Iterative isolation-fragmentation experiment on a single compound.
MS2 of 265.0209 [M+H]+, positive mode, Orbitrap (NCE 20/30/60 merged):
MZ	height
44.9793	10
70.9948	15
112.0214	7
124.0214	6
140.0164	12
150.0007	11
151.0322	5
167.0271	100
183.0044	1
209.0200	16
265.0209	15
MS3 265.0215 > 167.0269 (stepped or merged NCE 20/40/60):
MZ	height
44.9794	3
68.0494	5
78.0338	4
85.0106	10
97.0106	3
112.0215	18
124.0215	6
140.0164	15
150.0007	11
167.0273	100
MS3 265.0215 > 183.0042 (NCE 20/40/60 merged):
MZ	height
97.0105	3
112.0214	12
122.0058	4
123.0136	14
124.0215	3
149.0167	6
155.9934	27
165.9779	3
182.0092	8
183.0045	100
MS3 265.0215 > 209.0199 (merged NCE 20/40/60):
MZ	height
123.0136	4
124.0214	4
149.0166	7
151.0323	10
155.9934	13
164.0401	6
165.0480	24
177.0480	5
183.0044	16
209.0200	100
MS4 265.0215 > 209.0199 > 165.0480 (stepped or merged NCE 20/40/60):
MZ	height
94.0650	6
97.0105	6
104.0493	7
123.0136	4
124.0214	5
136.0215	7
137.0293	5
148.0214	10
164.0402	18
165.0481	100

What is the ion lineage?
C10H9N4OS2+ -(C3H2N2S)-> C7H7N2OS+
C10H9N4OS2+ -(CN2O)-> C9H9N2S2+ -(CS)-> C8H9N2S+
formula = C10H8N4OS2
smiles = Cc1csc2c(=O)n(Cc3csnn3)cnc12
